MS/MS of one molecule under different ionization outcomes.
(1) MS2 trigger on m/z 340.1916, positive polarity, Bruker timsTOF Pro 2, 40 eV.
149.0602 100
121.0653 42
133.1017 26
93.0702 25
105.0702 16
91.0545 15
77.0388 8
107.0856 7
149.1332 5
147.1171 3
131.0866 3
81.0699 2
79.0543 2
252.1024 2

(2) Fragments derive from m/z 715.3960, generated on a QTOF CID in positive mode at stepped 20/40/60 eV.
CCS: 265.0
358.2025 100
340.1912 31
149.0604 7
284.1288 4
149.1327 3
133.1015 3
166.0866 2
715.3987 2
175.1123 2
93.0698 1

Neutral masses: 357.1949 from 340.1916 as [M+H-H2O]+; 357.1944 from 715.3960 as [2M+H]+.
{"formula": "C21H27NO4", "fragments": "from the [M+H-H2O]+ precursor, 149.0602 C9H9O2+; 133.1017 C10H13+; 121.0653 C8H9O+; 105.0702 C8H9+; 93.0702 C7H9+", "smiles": "COC(=O)c1ccc(CNC(=O)CC23CC4CC(CC(O)(C4)C2)C3)cc1"}
